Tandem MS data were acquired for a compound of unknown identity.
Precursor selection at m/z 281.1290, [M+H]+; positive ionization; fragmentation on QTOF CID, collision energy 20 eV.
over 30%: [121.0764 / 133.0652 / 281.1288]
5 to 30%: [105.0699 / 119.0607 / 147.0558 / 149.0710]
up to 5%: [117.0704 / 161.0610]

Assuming [M+H]+, subtracting the adduct gives 281.1290 - 1.0073 = 280.1217 Da for the neutral.
Formula: C17H16N2O2, +1.9 ppm, RDBE 11 (one of 23 candidates at 10 ppm).
Candidate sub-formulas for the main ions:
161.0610 C10H9O2+, loss of C7H8N2
149.0710 C8H9N2O+, loss of C9H8O
147.0558 C8H7N2O+, loss of C9H10O
133.0652 C9H9O+, loss of C8H8N2O
121.0764 C7H9N2+, loss of C10H8O2
119.0607 C7H7N2+, loss of C10H10O2
105.0699 C8H9+, loss of C9H8N2O2
Fragment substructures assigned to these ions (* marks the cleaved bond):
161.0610 *C(=O)C1Cc2c(C)cccc2O1
149.0710 *C(=O)N1Cc2cccnc2C1
147.0558 *C(=O)N1Cc2cccnc2C1
133.0652 *C1Cc2c(C)cccc2O1
Answer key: 6-(4-methyl-2,3-dihydro-1-benzofuran-2-carbonyl)-5H,6H,7H-pyrrolo[3,4-b]pyridine (C17H16N2O2); SMILES Cc1cccc2c1CC(C(=O)N1Cc3cccnc3C1)O2
